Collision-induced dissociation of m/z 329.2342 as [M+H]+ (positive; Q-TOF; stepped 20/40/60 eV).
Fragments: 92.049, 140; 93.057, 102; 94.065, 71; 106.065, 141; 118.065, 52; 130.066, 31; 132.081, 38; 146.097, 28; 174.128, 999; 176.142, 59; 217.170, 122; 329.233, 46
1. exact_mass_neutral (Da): 328.2263
2. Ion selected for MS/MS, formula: C19H29N4O+
3. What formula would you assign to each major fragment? 174.128 C12H16N+, 106.065 C7H8N+, 92.049 C6H6N+
4. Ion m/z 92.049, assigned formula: C6H6N+
5. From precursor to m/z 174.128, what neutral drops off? C7H13N3O
6. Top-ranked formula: C19H28N4O
7. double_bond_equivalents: 8
8. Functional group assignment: secondary amine; pyridine
9. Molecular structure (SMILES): n1c(CCC)noc1C(C)NC(c1cccnc1)C1CCCCC1
10. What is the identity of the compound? [cyclohexyl(pyridin-3-yl)methyl][1-(3-propyl-1,2,4-oxadiazol-5-yl)ethyl]amine
